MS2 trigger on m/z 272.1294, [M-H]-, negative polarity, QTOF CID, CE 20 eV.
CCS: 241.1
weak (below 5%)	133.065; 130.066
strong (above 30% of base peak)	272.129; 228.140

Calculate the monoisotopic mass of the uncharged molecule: 273.1365
Composition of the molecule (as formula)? C16H19NO3
Enter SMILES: CCC1(C(=O)N2CCc3c(cccc3C(=O)O)C2)CC1
